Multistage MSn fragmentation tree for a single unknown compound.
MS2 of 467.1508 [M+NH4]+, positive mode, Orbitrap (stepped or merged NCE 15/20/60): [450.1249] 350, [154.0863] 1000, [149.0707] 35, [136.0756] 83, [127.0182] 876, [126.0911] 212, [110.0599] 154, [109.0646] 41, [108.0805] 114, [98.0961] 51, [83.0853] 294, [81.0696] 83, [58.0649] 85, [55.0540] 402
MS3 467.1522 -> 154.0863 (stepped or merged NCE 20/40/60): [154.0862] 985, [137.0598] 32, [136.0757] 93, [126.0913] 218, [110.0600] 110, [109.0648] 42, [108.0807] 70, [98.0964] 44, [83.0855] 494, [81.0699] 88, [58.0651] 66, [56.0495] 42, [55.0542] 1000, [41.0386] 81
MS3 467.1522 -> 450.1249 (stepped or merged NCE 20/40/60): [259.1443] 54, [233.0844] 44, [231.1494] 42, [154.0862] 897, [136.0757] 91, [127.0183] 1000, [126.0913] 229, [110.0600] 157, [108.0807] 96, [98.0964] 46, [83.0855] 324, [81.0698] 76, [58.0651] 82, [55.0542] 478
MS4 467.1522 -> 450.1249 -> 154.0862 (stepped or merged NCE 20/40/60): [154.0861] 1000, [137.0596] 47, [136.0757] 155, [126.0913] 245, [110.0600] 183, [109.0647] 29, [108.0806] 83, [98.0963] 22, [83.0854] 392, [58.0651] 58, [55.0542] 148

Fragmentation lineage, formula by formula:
C21H28ClN4O4S+ -(C13H16ClN3O2S)-> C8H12NO2+
C21H28ClN4O4S+ -(H3N)-> C21H25ClN3O4S+ -(C13H13ClN2O2S)-> C8H12NO2+
Q: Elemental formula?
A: C21H24ClN3O4S
Q: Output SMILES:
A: c1(NS(=O)(=O)c2cc(NC(=O)C3CC(=O)NC(CC)C3)ccc2C)ccc(Cl)cc1
